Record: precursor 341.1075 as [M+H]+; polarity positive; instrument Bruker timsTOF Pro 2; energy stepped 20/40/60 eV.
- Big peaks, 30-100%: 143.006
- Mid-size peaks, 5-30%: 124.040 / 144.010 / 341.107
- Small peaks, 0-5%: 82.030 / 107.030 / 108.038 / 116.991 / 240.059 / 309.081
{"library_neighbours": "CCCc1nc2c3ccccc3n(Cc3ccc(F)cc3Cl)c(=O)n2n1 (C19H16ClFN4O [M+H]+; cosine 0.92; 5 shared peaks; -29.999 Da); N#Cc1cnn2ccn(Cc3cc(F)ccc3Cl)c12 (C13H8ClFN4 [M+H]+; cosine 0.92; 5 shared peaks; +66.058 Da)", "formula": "C16H18ClFN2O3", "fragments": "309.081 C15H15ClFN2O2+; 143.006 C7H5ClF+; 107.030 C7H4F+", "smiles": "COCCN(Cc1ccc(F)cc1Cl)C(=O)c1c(C)noc1C"}
